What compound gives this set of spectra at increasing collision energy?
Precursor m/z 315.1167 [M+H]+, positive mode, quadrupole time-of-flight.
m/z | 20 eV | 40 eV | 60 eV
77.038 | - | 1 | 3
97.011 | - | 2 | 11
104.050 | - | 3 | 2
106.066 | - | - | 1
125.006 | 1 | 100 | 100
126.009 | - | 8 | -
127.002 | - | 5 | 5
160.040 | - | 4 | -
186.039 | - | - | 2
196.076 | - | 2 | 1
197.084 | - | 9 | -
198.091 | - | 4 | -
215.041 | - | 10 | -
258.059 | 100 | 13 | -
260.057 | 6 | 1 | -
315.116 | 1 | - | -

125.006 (C6H5OS+) becomes the base peak at high energy, while 258.059 (C14H12NO2S+) holds that role at low energy.
Fragments: 258.059 C14H12NO2S+; 125.006 C6H5OS+; 97.011 C5H5S+
Formula: C17H18N2O2S
Smiles: Cc1ccc(C(=O)NC2CC2)cc1NC(=O)c1sccc1C
Name: N-[5-(cyclopropylcarbamoyl)-2-methylphenyl]-3-methylthiophene-2-carboxamide
